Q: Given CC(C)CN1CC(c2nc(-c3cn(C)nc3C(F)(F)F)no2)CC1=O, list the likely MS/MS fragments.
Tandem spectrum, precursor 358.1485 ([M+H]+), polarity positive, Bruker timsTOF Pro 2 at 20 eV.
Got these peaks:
above 30% of base peak: 84.0452 140.1075 338.1431 358.1494
5-30%: 86.0973 168.1024
below 5%: 112.0398 171.0483 179.0372 191.0544 225.0589 282.0805 298.1307 318.1366
Ion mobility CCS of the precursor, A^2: 180.0
